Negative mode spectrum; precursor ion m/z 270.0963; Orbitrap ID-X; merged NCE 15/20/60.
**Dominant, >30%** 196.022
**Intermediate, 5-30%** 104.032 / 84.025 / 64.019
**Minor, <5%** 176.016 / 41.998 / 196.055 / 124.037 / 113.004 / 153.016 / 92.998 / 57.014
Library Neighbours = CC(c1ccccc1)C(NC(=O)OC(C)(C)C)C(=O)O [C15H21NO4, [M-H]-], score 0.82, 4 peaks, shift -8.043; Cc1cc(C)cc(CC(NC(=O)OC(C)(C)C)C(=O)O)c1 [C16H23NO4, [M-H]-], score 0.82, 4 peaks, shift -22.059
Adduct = [M-H]-
Formula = C10H16F3NO4
Precursor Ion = C10H15F3NO4-
Smiles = CC(C)(C)OC(=O)NC(CCC(F)(F)F)C(=O)O
